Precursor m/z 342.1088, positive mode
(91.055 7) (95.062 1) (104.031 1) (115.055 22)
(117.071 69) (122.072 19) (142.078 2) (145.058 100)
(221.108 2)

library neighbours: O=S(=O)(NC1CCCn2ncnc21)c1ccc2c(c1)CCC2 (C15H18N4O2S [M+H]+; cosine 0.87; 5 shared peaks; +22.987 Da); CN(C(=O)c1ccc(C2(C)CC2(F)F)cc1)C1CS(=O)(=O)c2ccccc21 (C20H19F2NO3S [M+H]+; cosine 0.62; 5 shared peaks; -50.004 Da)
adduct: [M+H]+
formula: C15H17F2N3O2S
rdbe: 8
smiles: Cn1cc(C(F)F)c(CNS(=O)(=O)C2Cc3ccccc3C2)n1
name: N-{[4-(difluoromethyl)-1-methyl-1H-pyrazol-3-yl]methyl}-2,3-dihydro-1H-indene-2-sulfonamide
instrument: Bruker timsTOF Pro 2
collision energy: 40 eV
ccs: 175.6
